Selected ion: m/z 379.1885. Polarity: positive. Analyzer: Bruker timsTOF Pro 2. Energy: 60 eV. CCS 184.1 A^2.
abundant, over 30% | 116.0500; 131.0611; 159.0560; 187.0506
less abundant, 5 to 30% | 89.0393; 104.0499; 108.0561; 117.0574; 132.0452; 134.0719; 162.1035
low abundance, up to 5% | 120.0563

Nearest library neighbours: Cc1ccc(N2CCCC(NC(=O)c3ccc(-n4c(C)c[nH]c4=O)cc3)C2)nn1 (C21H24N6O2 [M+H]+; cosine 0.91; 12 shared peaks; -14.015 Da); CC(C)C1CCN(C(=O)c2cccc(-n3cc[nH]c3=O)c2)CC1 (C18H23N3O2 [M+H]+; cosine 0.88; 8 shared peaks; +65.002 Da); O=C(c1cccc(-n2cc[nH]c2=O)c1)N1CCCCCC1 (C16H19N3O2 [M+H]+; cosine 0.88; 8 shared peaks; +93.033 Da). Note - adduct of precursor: [M+H]+. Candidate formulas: C17H28F6S (-1.0 ppm), C20H22N6O2 (+2.1 ppm), C15H23ClN10 (+4.4 ppm); 80 CHNOPSFCl formulas within 10 ppm. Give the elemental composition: C20H22N6O2. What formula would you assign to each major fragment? 187.0506 C10H7N2O2+, 159.0560 C9H7N2O+, 131.0611 C8H7N2+, 117.0574 C8H7N+, 116.0500 C8H6N+. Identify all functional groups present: amide; benzene ring; piperidine; imidazole. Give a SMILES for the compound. CN(C(=O)c1ccc(-n2cc[nH]c2=O)cc1)C1CCCN(c2cccnn2)C1. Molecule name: N-methyl-4-(2-oxo-2,3-dihydro-1H-imidazol-1-yl)-N-[1-(pyridazin-3-yl)piperidin-3-yl]benzamide.
